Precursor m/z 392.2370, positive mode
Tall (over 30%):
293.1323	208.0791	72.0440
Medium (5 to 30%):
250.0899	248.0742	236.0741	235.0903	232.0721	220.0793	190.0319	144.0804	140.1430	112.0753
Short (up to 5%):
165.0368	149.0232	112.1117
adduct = [M+H]+
candidate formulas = C21H30F5N (-0.3 ppm), C21H33N3O2S (+1.0 ppm), C18H34FN3O3S (-2.0 ppm), C18H31F6NO (-3.2 ppm), C14H30FN9OS (+4.9 ppm); 22 CHNOPSFCl formulas within 5 ppm
formula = C21H33N3O2S
fragments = 293.1323 C15H21N2O2S+, 235.0903 C12H15N2OS+, 208.0791 C11H14NOS+, 112.0753 C6H10NO+, 72.0440 C3H6NO+
smiles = CC1CCN(CCCNC(=O)C2CCc3sc(C(=O)N(C)C)cc3C2)CC1
name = N2,N2-DIMETHYL-N5-[3-(4-METHYLPIPERIDIN-1-YL)PROPYL]-4,5,6,7-TETRAHYDRO-1-BENZOTHIOPHENE-2,5-DICARBOXAMIDE
instrument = Orbitrap ID-X
collision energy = NCE 60%
